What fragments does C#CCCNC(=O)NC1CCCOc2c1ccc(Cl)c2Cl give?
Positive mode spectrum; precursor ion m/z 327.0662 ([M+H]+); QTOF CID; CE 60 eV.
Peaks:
m/z	110.999	115.055	116.062	117.070	127.055	144.057	145.065	158.977	174.971	180.034
Relative intensity	8.3	27.5	19.0	15.8	26.2	15.0	100.0	19.4	13.8	7.7
annotation	C6H4Cl+	-	-	-	-	-	C10H9O+	C7H5Cl2+	C7H5Cl2O+	-
CCS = 172.1
